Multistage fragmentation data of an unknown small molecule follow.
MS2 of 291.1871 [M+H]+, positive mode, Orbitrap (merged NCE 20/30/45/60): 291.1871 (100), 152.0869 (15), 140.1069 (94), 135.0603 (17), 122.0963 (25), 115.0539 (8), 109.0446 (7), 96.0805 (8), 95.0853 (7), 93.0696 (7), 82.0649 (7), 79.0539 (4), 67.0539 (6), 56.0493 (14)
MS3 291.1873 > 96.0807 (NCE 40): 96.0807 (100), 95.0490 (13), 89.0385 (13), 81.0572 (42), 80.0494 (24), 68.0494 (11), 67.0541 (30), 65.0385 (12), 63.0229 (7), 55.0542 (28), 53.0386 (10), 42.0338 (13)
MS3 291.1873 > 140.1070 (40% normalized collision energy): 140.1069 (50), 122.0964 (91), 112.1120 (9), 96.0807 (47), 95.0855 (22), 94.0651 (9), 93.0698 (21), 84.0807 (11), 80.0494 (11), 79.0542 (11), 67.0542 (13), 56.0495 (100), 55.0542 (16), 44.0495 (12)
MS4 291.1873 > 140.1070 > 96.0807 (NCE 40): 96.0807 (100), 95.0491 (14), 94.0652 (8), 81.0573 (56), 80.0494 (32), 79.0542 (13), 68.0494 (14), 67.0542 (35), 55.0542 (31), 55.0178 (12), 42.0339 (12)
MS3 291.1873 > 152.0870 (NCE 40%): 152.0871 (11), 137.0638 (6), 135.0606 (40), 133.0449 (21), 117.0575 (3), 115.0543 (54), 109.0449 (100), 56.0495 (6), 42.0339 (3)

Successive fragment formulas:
C17H24FN2O+ -(C11H14FNO)-> C6H10N+
C17H24FN2O+ -(C9H10FN)-> C8H14NO+ -(C2H4O)-> C6H10N+
C17H24FN2O+ -(C8H13NO)-> C9H11FN+
Q: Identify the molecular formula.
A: C17H23FN2O
Q: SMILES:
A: O=C(CCC1CCNCC1)NC1CC1c1cccc(F)c1
